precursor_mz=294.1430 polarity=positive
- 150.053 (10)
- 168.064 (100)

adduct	[M+H]+
candidate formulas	C12H18F3N3O2 (+2.1 ppm), C17H21ClFN (+3.6 ppm), C15H17F2N3O (+6.0 ppm), C18H16FN3 (+9.9 ppm); 18 CHNOPSFCl formulas within 10 ppm
formula	C12H18F3N3O2
fragments	168.064 C6H9F3NO+, 150.053 C6H7F3N+
smiles	CC(C)(C)c1noc(CN2CCC(O)(C(F)(F)F)C2)n1
instrument	Bruker timsTOF Pro 2
collision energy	40 eV
ccs	168.2
